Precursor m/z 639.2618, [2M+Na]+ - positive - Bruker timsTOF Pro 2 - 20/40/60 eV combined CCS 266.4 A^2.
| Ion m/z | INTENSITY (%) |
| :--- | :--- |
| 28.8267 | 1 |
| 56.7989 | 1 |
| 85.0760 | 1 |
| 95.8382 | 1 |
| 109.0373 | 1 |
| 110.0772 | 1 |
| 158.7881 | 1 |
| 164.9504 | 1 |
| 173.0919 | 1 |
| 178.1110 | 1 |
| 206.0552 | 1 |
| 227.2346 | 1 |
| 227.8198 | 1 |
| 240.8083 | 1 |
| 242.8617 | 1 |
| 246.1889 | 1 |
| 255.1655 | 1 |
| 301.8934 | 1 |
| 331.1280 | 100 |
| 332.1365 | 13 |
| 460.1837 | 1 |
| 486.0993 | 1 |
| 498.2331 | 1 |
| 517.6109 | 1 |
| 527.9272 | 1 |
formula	C15H20N2O5
rdbe	7
smiles	CC1(C)COC(=O)C1NC(=O)c1coc(C2CCOCC2)n1
